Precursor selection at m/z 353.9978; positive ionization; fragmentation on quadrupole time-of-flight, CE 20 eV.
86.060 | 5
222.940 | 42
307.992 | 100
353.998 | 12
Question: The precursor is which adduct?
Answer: [M+H]+
Question: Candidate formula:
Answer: C14H12BrNO5
Question: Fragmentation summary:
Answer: 307.992 C13H11BrNO3+; 222.940 C9H4BrO2+; 86.060 C4H8NO+
Question: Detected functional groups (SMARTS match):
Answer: carboxylic acid; amide; benzene ring; morpholine; furan; aryl bromide
Question: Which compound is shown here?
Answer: 4-(7-bromo-1-benzofuran-2-carbonyl)morpholine-3-carboxylic acid
Question: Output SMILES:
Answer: O=C(O)C1COCCN1C(=O)c1cc2cccc(Br)c2o1
